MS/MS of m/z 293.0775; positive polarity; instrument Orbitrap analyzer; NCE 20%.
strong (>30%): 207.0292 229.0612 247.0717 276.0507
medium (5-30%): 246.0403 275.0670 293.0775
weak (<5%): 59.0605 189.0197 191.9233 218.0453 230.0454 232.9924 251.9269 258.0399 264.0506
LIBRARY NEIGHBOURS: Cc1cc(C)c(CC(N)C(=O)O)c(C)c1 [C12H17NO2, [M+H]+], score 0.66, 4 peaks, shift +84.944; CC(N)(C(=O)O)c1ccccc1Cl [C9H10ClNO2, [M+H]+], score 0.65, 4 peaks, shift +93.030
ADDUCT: [M+H]+
FORMULA: C13H12N2O6
RDBE: 9
NAME: HADA
SMILES: C(=O)(O)C(N)CNC(=O)c1cc2ccc(O)cc2oc1=O
